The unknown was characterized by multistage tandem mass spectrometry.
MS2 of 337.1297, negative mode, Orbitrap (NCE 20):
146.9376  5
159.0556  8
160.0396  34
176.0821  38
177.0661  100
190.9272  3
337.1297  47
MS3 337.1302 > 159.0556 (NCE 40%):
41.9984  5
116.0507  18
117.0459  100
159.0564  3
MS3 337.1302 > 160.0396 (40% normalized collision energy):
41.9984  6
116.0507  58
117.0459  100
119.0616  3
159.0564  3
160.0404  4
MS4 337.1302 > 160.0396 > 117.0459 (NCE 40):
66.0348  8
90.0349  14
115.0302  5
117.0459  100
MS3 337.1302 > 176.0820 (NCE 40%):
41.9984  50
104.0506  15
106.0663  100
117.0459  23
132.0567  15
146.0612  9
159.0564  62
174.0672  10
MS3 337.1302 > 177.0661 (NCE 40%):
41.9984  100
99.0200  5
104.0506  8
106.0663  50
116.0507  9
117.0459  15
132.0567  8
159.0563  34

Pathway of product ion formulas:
C18H17N4O3- -(C9H10N2O2)-> C9H7N2O-
C18H17N4O3- -(C9H11N3O)-> C9H6NO2-
C18H17N4O3- -(C9H7NO2)-> C9H10N3O-
C18H17N4O3- -(C9H8N2O)-> C9H9N2O2-
Adduct: [M-H]-
Which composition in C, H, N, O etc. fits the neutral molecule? C18H18N4O3
Translate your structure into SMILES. CC(=O)Nc1ccc(C=NNC(=O)CNC(=O)c2ccccc2)cc1
